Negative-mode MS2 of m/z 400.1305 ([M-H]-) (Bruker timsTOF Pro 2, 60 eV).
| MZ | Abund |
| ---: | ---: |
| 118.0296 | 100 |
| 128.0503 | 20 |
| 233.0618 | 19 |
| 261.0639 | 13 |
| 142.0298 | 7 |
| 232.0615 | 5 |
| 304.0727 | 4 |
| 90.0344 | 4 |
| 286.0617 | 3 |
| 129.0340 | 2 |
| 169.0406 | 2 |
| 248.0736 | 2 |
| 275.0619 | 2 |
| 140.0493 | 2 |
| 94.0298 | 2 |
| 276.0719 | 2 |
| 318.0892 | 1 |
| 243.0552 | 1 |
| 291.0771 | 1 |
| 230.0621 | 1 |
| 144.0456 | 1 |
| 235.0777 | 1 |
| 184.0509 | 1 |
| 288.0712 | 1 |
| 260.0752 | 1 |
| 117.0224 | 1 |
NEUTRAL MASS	401.1376
CANDIDATE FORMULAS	C23H19N3O4 (+0.5 ppm), C17H24ClF4NO3 (-0.8 ppm), C15H23F4N3O3S (-4.6 ppm), C14H22F3N3O7 (-8.0 ppm); 139 CHNOPSFCl formulas within 10 ppm
FORMULA	C23H19N3O4
FRAGMENTS	304.0727 C17H10N3O3-, 142.0298 C9H4NO-, 128.0503 C9H6N-, 118.0296 C7H4NO-, 90.0344 C6H4N-
SMILES	COc1cccc(C2c3c(-c4ccccc4O)n[nH]c3C(=O)N2Cc2ccco2)c1
NAME	5-[(furan-2-yl)methyl]-3-(2-hydroxyphenyl)-4-(3-methoxyphenyl)-1H,4H,5H,6H-pyrrolo[3,4-c]pyrazol-6-one
